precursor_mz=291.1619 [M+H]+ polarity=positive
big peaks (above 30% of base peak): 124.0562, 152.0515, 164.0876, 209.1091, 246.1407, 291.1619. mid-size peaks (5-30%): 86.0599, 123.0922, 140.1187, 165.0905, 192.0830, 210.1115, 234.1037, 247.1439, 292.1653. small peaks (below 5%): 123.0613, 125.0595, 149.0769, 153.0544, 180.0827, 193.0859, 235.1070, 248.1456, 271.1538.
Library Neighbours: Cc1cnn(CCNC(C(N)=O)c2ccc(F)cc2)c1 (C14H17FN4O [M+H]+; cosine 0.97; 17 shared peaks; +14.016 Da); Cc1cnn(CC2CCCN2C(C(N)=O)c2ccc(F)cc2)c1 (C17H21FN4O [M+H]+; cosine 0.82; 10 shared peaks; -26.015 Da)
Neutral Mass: 290.1543
Formula: C15H19FN4O
Smiles: Cc1cnn(CC(C)NC(C(N)=O)c2ccc(F)cc2)c1
Instrument: Bruker timsTOF Pro 2
Collision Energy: 20 eV
Ccs: 165.4
